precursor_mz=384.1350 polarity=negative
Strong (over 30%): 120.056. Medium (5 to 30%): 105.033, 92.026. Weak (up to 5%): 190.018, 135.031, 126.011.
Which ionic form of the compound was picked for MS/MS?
[M-H]-
Mass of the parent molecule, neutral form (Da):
385.1418
What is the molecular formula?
C18H20ClN7O
Precursor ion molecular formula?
C18H19ClN7O-
Assign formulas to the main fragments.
190.018 C9H5ClN3-, 135.031 C5H3N4O-, 120.056 C6H6N3-, 92.026 C4H2N3-
Candidate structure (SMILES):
CCCc1nc(C(=O)NC2(c3nnc[nH]3)CCC2)nn1-c1ccccc1Cl
Common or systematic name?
1-(2-chlorophenyl)-5-propyl-N-[1-(4H-1,2,4-triazol-3-yl)cyclobutyl]-1H-1,2,4-triazole-3-carboxamide
Which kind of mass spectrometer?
Bruker timsTOF Pro 2
Energy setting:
60 eV
CCS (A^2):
204.3
